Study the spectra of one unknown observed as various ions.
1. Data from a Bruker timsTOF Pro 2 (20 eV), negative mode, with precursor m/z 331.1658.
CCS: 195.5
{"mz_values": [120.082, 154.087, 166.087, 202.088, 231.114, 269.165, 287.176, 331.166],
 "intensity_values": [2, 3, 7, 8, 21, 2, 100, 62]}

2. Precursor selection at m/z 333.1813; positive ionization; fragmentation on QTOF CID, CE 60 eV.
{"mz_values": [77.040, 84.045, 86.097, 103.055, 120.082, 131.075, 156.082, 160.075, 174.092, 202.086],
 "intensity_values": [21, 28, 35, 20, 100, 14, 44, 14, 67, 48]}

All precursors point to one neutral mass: 332.1731 from 331.1658 as [M-H]-, 332.1740 from 333.1813 as [M+H]+.
What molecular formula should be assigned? C18H24N2O4. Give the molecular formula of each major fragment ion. from the [M+H]+ precursor, 202.086 C12H12NO2+; 174.092 C11H12NO+; 156.082 C11H10N+; 120.082 C8H10N+; 86.097 C5H12N+. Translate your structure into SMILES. c1c(NC(=O)C2CC(=O)N(CC(C)C)C2)c(C)cc(C)c1C(=O)O.
